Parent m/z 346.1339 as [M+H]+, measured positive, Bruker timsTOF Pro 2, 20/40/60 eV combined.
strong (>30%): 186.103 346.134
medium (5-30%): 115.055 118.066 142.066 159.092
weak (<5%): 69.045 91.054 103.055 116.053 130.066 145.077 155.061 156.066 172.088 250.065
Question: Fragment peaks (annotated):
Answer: 250.065 C11H12N3O2S+, 186.103 C11H12N3+, 172.088 C10H10N3+, 159.092 C10H11N2+, 142.066 C10H8N+
Question: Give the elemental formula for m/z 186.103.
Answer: C11H12N3+
Question: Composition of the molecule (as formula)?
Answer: C16H19N5O2S
Question: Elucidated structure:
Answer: CCn1cc(S(=O)(=O)Nc2cc(-c3ccccc3C)nn2C)cn1
